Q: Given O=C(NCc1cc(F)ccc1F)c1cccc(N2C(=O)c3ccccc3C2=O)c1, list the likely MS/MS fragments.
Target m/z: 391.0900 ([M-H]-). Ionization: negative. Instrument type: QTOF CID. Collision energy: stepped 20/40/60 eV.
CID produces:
mass_to_charge <- c(93.015, 113.021, 120.026, 128.014, 146.025, 148.020, 168.028, 250.051, 316.077, 344.072, 371.085, 391.090)
ab <- c(232, 246, 421, 21, 935, 45, 89, 61, 108, 60, 253, 1000)
Collision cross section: 199.1
